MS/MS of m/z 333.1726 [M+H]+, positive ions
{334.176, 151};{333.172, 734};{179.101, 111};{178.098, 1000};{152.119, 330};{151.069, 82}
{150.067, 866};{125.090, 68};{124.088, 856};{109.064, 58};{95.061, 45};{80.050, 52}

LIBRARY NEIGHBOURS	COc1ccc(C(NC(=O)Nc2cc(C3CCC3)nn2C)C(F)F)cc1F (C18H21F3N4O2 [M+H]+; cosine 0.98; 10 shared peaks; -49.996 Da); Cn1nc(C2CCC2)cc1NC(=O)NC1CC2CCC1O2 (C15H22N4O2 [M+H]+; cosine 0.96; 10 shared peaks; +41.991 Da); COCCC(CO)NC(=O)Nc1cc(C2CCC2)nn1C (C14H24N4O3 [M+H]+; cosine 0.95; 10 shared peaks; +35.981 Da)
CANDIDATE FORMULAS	C18H25N2O2P (-0.1 ppm), C16H28O5S (-1.3 ppm), C17H21FN4O2 (+1.4 ppm); 40 CHNOPSFCl formulas within 10 ppm
FORMULA	C17H21FN4O2
PRECURSOR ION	C17H22FN4O2+
FRAGMENTS	109.064 C7H9O+
SMILES	O(C)c1cc(F)cc(CNC(=O)Nc2cc(C3CCC3)nn2C)c1
INSTRUMENT	Bruker timsTOF Pro 2
COLLISION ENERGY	stepped 20/40/60 eV
CCS	185.2
